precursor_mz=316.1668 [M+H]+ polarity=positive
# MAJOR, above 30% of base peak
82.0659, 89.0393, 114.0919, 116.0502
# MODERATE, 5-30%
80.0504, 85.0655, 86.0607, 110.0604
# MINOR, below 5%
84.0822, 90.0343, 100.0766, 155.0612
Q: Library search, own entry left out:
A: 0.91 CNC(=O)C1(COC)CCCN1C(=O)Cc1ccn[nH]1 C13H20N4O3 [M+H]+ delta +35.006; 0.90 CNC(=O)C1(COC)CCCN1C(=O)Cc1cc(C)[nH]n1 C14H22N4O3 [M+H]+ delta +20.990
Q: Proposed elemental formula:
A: C17H21N3O3
Q: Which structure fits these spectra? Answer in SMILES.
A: CNC(=O)C1(COC)CCCN1C(=O)Cc1ccc(C#N)cc1
Q: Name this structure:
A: 1-[2-(4-cyanophenyl)acetyl]-2-(methoxymethyl)-N-methylpyrrolidine-2-carboxamide
Q: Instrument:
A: Bruker timsTOF Pro 2
Q: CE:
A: 60 eV
Q: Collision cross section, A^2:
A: 177.0
